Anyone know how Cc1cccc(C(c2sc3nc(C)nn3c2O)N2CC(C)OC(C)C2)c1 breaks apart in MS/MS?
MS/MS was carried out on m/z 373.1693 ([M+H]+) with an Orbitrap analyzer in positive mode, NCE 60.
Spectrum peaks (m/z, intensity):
moderate [5-30%]: [162.0372 98.0963 [C6H12N+] 145.0759 116.1069 [C6H14NO+] 258.0696 [C13H12N3OS+]]
intense [above 30% of base peak]: [148.0341 189.0481 230.0748 [C12H12N3S+]]
